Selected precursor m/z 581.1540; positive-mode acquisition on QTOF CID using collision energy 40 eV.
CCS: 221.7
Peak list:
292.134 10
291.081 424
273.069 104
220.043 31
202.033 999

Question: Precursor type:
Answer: [2M+H]+
Question: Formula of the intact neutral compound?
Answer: C14H14N2O3S
Question: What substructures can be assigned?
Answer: carboxylic acid; amide; benzene ring; thiazole
Question: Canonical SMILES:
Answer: Cc1nc(-c2cccc(C(=O)NCCC(=O)O)c2)cs1
